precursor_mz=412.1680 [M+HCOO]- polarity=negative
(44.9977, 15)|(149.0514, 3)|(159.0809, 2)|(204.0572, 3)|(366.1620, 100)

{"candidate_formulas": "C21H22FN3O2 (+0.5 ppm), C14H30N3O4PS (+0.9 ppm), C14H22FN9S (-1.3 ppm), C12H25N5O8 (-1.4 ppm), C24H21N3O (+3.6 ppm); 29 CHNOPSFCl formulas within 5 ppm", "formula": "C21H22FN3O2", "neutral_losses": "CH2O2 (formic acid from the adduct) to 366.1620", "smiles": "Cn1c(CNC(=O)C2(c3ccccc3)CCOCC2)nc2cc(F)ccc21", "instrument": "Orbitrap ID-X", "collision_energy": "stepped or merged NCE 15/20/60"}
